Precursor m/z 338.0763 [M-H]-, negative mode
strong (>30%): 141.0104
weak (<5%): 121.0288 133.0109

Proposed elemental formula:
C17H16ClF2NO2
Structural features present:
amide, benzene ring, aryl fluoride, aryl chloride
Any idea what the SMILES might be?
Cc1cc(Cl)ccc1OCCCC(=O)Nc1ccc(F)cc1F
Instrument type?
Orbitrap ID-X
CE:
NCE 60%
